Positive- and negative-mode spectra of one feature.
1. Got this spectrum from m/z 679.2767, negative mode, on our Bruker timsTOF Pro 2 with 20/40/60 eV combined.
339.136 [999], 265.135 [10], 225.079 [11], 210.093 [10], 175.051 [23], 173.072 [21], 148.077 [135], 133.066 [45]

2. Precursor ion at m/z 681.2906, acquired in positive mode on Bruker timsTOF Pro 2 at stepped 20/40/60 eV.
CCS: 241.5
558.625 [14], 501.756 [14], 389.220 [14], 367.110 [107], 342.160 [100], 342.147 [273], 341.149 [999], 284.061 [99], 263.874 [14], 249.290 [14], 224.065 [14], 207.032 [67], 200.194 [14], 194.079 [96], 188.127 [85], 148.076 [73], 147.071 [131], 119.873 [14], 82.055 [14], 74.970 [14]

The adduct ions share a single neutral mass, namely 340.1420 from 679.2767 as [2M-H]-, 340.1417 from 681.2906 as [2M+H]+.
Formula: C19H20N2O4
Fragments: from the [2M+H]+ precursor, 341.149 C19H21N2O4+, 148.076 C9H10NO+
Smiles: Cc1cc(C(=O)O)cc(C(=O)N(C)C2CCOC2c2cccnc2)c1
